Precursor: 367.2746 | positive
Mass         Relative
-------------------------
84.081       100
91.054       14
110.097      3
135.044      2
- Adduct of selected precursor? [M+H]+
- Possible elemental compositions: C16H36ClFN6 (-0.2 ppm), C24H34N2O (+0.6 ppm), C17H31FN8 (+4.8 ppm); 10 CHNOPSFCl formulas within 5 ppm
- Top-ranked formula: C24H34N2O
- Identify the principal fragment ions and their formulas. 110.097 C7H12N+; 91.054 C7H7+; 84.081 C5H10N+
- What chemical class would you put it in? Benzene and substituted derivatives / Phenylmethylamines
- Structure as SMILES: CC(C)COCC(CN(Cc1ccccc1)c1ccccc1)N1CCCC1
- Assigned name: bepridil
- Which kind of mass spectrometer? Orbitrap ID-X
- Which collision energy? NCE 60
